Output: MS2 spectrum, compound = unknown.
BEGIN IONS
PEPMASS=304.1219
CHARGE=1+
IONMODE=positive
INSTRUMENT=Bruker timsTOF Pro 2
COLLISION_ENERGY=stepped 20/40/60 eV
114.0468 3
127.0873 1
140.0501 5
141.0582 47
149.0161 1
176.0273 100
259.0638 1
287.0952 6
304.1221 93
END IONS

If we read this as [M+H]+, the neutral should be 304.1219 - 1.0073 = 303.1146 Da.
36 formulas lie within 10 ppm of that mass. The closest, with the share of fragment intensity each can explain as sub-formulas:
C12H19FN3O3P -0.6 ppm, 93%
C11H15F2N5O3 +1.1 ppm, 68%
C16H18ClN3O +2.6 ppm, 100%
C15H18N3O2P +3.2 ppm, 39%
C14H14FN5O2 +4.9 ppm, 99%
Formula C16H18ClN3O matches the most product ion signal (+2.6 ppm, 9 rings plus double bonds).
Taking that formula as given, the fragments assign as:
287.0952 C16H16ClN2O+, loss of ammonia (H3N)
176.0273 C10H7ClN+, loss of C6H12N2O
141.0582 C10H7N+, loss of C6H12ClN2O
140.0501 C10H6N+, loss of C6H13ClN2O
Each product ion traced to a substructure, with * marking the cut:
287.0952 *C(=O)CC1CCN(Cc2cc(Cl)cc3cccnc23)C1
176.0273 *Cc1cc(Cl)cc2cccnc12
141.0582 *Cc1cc(*)cc2cccnc12
140.0501 *Cc1cc(*)cc2cccnc12
Best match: NC(=O)CC1CCN(Cc2cc(Cl)cc3cccnc23)C1 [C16H18ClN3O]
